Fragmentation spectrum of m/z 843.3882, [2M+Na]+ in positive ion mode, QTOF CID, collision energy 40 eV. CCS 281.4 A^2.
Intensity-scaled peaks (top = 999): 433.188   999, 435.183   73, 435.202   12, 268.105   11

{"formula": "C19H30N4O4S"}
